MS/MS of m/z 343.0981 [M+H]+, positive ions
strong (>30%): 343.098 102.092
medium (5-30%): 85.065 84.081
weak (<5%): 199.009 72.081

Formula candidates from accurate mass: C10H17F2N4O5P (+1.1 ppm), C10H9F3N10O (-1.4 ppm), C16H20Cl2N2O2 (+1.9 ppm), C10H19ClN4O7 (-9.9 ppm); 105 CHNOPSFCl formulas within 10 ppm. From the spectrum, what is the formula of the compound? C16H20Cl2N2O2. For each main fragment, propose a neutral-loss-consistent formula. 199.009 C10H9Cl2+; 102.092 C5H12NO+; 85.065 C5H9O+; 84.081 C5H10N+. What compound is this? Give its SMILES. CC1OCCC1NC(=O)NC1CC(c2ccc(Cl)c(Cl)c2)C1. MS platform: Bruker timsTOF Pro 2. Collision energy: 20 eV. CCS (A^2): 187.8.
